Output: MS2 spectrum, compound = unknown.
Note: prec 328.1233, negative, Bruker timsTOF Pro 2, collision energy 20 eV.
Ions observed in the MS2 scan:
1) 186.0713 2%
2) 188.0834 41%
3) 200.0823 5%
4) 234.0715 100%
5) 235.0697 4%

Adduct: [M-H]-
Neutral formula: C16H19N5OS
Elucidated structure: C(=O)(Cn1c(CSC)nc2ccccc21)NCc1nc[nH]c1C
Exam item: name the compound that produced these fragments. N-[(5-methyl-1H-imidazol-4-yl)methyl]-2-{2-[(methylsulfanyl)methyl]-1H-1,3-benzodiazol-1-yl}acetamide
